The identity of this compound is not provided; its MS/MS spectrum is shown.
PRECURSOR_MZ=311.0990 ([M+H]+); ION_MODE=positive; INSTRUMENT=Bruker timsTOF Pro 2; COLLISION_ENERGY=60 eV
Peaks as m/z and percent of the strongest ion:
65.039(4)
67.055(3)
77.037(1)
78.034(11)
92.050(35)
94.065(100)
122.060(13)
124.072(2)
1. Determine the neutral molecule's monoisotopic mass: 310.0929
2. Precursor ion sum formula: C15H14F3N2O2+
3. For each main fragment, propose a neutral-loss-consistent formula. 122.060 C7H8NO+, 94.065 C6H8N+, 78.034 C5H4N+
4. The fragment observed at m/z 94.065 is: C6H8N+
5. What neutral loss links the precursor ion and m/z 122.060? C8H6F3NO
6. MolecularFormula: C15H13F3N2O2
7. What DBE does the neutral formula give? 9
8. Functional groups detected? amide; benzene ring; pyridine; trifluoromethyl
9. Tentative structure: Cc1ccc(OCC(=O)Nc2ccccc2C(F)(F)F)nc1
